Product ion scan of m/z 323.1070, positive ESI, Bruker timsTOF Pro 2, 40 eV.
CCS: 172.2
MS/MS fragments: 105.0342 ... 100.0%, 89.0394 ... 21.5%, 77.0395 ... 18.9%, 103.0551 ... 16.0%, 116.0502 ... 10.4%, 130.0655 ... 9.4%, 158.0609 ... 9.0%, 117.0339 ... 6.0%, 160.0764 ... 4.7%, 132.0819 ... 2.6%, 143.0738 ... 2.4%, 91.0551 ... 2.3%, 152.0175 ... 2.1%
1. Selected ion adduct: [M+H]+
2. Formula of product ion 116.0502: C8H6N+
3. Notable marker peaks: 77.0395 = phenyl
4. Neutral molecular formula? C15H18N2O4S
5. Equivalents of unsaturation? 8
6. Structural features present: sulfonamide, benzene ring
7. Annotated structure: CCOC1CN(S(=O)(=O)c2nc(C)oc2-c2ccccc2)C1
